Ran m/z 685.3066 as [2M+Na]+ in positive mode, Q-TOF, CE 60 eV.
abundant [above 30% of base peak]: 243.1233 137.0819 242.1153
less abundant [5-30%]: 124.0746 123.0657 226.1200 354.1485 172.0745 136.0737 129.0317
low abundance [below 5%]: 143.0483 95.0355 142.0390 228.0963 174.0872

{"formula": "C19H22FNO3", "fragments": "242.1153 C13H17NNaO2+, 226.1200 C13H17NNaO+, 136.0737 C6H11NNaO+, 129.0317 C7H6NaO+, 124.0746 C7H10NO+", "smiles": "CN(CCc1ccccc1O)C(=O)C(C)(C)Oc1ccc(F)cc1"}
